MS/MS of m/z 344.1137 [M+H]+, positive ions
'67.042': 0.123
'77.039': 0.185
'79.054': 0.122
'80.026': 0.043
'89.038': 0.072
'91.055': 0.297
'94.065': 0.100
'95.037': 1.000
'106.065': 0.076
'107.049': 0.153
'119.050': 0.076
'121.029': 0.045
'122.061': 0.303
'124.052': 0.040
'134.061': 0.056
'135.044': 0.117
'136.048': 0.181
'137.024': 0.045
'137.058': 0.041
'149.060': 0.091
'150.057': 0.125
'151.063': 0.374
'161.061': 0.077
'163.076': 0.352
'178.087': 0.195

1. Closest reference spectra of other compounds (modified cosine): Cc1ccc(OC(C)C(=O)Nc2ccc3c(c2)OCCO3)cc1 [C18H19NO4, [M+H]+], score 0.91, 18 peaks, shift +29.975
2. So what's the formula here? C18H17NO6
3. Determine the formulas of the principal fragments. 178.087 C10H12NO2+, 151.063 C8H9NO2+, 150.057 C8H8NO2+, 122.061 C7H8NO+, 107.049 C7H7O+, 95.037 C5H5NO+, 91.055 C7H7+, 77.039 C6H5+
4. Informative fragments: 77.039 = phenyl
5. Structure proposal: N(C(=O)C(C)Oc1ccc2c(c1)OCO2)c1ccc2c(c1)OCCO2
6. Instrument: Bruker timsTOF Pro 2
7. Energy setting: 60 eV
8. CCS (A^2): 184.2
